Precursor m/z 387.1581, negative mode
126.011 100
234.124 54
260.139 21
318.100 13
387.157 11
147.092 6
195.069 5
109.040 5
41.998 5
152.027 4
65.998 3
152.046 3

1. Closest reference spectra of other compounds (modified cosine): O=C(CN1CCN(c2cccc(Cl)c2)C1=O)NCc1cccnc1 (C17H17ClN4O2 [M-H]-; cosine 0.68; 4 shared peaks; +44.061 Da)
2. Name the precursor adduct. [M-H]-
3. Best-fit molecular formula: C20H25ClN4O2
4. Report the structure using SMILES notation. O=c1cc(N2CCN(c3cccc(Cl)c3)CC2)[nH]c(=O)n1C1CCCCC1
5. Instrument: Orbitrap ID-X
6. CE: NCE 45%
